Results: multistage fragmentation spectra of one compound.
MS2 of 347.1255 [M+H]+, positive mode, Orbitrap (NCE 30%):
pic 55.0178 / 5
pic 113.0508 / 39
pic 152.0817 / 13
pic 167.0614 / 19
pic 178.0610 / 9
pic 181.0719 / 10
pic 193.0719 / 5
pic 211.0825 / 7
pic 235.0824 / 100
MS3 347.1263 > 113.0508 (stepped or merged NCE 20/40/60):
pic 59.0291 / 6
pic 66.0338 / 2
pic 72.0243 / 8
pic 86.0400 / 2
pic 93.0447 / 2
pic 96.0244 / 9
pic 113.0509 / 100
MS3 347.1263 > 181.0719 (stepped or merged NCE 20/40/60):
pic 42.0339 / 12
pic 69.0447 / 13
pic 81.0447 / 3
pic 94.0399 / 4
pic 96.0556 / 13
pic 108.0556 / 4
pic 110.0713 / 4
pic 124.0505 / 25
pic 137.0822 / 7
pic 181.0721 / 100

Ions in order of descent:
C15H16FN6O3+ -(C10H10N4O3)-> C5H6FN2+
C15H16FN6O3+ -(C8H7FN2O)-> C7H9N4O2+
MolecularFormula: C15H15FN6O3
Report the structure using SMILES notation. Cn1c(=O)c2c(ncn2CCC(=O)Nc2ccncc2F)n(C)c1=O
